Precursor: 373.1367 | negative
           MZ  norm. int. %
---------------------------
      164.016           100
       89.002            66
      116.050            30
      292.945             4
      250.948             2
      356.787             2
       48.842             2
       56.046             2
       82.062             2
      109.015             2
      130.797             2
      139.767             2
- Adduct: [M-H]-
- Which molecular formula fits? C20H20F2N2O3
- Give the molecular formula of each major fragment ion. 164.016 C8H3FNO2-; 116.050 C8H6N-; 89.002 C6HO-
- Putative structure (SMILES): c1(CC(=O)N2CCN(C(=O)c3c(F)ccc(O)c3F)CC2)ccc(C)cc1
- Instrument: Bruker timsTOF Pro 2
- Energy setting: 60 eV
- CCS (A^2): 194.8
